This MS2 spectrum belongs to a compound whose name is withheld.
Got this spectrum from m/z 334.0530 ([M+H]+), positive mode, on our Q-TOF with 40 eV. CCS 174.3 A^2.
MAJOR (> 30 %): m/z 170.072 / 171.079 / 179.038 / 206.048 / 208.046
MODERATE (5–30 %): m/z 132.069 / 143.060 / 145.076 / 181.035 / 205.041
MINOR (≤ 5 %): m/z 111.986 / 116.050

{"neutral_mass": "333.0451", "precursor_ion": "C14H13ClN5OS+", "fragments": "206.048 C10H9ClN3+, 170.072 C10H8N3+, 143.060 C9H7N2+, 132.069 C8H8N2+", "formula": "C14H12ClN5OS", "rdbe": "11", "groups": "amide, pyridine, pyrazole, thiazole, aryl chloride", "smiles": "Cc1ccc(CNC(=O)c2cscn2)c(-n2cc(Cl)cn2)n1"}
